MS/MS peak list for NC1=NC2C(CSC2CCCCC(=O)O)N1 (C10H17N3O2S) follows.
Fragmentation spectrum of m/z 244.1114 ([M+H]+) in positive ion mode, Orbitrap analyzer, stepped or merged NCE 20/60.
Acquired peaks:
strong (>30%): 244.1115 [C10H18N3O2S+]
medium (5-30%): 96.0555 [C4H6N3+] 97.0106 [C5H5S+] 123.0263 [C7H7S+] 226.1013 [C10H16N3OS+]
weak (<5%): 55.0542 [C4H7+] 79.0541 [C6H7+] 101.0167 [C3H5N2S+] 105.0698 [C8H9+] 110.0712 [C5H8N3+] 139.0576 [C8H11S+] 180.1134 [C9H14N3O+]
